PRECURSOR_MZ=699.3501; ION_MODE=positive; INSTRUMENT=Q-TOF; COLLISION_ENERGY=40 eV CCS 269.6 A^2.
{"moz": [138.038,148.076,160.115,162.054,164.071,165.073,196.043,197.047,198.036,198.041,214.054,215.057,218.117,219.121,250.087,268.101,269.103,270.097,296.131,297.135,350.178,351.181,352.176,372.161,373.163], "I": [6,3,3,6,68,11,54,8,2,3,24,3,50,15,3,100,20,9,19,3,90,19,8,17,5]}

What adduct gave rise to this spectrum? [2M+H]+
Formula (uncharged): C19H27NO3S
Calc. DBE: 7
Please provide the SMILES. O=C(COCC1CC1)Nc1cccc(CS(=O)C2CCCCC2)c1
